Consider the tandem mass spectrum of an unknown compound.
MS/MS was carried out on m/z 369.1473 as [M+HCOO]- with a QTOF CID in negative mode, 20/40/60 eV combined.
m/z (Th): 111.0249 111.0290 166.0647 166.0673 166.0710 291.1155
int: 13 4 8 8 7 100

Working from [M+HCOO]-: M = 369.1473 - 44.9982 = 324.1491 Da.
Formula: C16H21FN2O4, +1.7 ppm, RDBE 7 (one of 40 candidates at 10 ppm).
Formulas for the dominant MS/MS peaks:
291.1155 C15H16FN2O3-, loss of C2H6O3
166.0673 C9H9FNO-, loss of C8H13NO5
111.0249 C6H4FO-, loss of C11H18N2O5
Fragment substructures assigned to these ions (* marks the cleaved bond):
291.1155 *C(=O)C(C)(C)CNC(=O)NC1CCOc2ccc(F)cc21
166.0673 *NC1CCOc2ccc(F)cc21
111.0249 *Oc1ccc(F)cc1*
Candidate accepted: COC(=O)C(C)(C)CNC(=O)NC1CCOc2ccc(F)cc21, C16H21FN2O4.
